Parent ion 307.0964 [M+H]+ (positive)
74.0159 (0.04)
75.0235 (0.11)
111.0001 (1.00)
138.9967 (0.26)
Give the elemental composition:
C14H15ClN4O2
Precursor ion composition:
C14H16ClN4O2+
Interpreted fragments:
111.0001 C6H4Cl+; 75.0235 C6H3+; 74.0159 C6H2+
rdbe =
9
Functional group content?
amide, benzene ring, piperidine, aryl chloride
Enter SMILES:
Nc1nnc(C2CCCN(C(=O)c3cccc(Cl)c3)C2)o1
Which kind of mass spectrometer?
Bruker timsTOF Pro 2
Collision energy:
60 eV
